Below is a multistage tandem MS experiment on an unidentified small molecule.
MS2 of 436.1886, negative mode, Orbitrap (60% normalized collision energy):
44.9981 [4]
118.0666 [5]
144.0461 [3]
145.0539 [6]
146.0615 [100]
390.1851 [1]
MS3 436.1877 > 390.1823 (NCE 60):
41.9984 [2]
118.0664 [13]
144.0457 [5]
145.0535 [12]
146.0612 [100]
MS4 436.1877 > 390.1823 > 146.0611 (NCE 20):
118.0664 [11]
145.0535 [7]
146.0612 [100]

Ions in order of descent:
C24H26N3O5- -(CH2O2)-> C23H24N3O3- -(C14H16N2O2)-> C9H8NO-
What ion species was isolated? [M+HCOO]-. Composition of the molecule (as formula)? C23H25N3O3. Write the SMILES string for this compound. Cc1ccc(C(=O)N2CCC(NC(=O)Cc3ccc4c(c3)NC(=O)C4)CC2)cc1.
